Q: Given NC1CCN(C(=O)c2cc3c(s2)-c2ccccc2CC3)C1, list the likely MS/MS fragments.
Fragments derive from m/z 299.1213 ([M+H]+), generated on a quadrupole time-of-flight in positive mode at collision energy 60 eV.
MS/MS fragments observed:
<mz_values>115.0549 141.0705 151.0545 152.0627 184.0347 185.0425 213.0375</mz_values>
<intensity_values>21 100 3 43 25 12 12</intensity_values>
Collision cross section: 171.5
